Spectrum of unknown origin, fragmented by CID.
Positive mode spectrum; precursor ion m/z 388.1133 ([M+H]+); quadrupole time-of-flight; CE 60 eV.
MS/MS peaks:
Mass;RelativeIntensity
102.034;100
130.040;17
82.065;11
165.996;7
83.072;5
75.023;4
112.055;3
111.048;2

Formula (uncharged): C19H18FN3O3S
Resolved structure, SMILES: N#Cc1ccc(S(=O)(=O)N2CCC(C(=O)Nc3ccc(F)cc3)CC2)cc1
